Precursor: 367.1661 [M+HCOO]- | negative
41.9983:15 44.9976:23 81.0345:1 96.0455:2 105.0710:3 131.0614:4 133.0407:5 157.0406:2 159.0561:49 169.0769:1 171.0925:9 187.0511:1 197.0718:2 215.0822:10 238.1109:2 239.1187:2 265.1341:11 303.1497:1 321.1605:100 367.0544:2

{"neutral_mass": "322.1681", "formula": "C20H22N2O2", "precursor_ion": "C21H23N2O4-", "fragments": "321.1605 C20H21N2O2-, 265.1341 C17H17N2O-, 215.0822 C12H11N2O2-, 159.0561 C9H7N2O-, 41.9983 CNO-", "diagnostic_ions": "41.9983 = cyanate", "smiles": "Cc1cc(C)cc(C(=O)Nc2cccc(N3CCCCC3=O)c2)c1", "instrument": "Orbitrap ID-X, MSn scans merged into one pseudo-MS2", "collision_energy": "merged NCE 20/30/40/60"}
